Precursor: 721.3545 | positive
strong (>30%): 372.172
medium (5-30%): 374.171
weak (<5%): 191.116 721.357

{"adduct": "[2M+Na]+", "neutral_mass": "349.1824", "formula": "C18H27N3O2S", "precursor_ion": "C36H54N6NaO4S2+", "smiles": "Cc1ccc(CC(C)NC(=O)N2CCCN(C(=O)C3CC3)CC2)s1", "name": "4-cyclopropanecarbonyl-N-[1-(5-methylthiophen-2-yl)propan-2-yl]-1,4-diazepane-1-carboxamide", "instrument": "Bruker timsTOF Pro 2", "collision_energy": "stepped 20/40/60 eV", "ccs": "264.0"}
